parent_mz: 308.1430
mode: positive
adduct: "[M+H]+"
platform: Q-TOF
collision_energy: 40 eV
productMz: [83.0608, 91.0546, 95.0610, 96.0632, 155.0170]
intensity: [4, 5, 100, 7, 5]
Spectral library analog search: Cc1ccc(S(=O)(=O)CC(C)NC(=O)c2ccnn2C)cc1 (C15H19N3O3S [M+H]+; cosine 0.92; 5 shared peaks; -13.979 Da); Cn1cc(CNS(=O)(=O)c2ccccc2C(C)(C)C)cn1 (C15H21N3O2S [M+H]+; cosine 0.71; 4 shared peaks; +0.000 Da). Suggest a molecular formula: C15H21N3O2S. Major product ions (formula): 155.0170 C7H7O2S+; 95.0610 C5H7N2+; 91.0546 C7H7+; 83.0608 C4H7N2+. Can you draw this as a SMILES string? C(C)(CS(=O)(=O)c1ccc(C)cc1)NCc1ccnn1C.
